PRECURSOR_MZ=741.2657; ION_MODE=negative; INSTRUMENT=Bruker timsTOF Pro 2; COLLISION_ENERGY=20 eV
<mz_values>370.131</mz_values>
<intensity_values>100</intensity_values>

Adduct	[2M-H]-
Formula	C20H21NO6
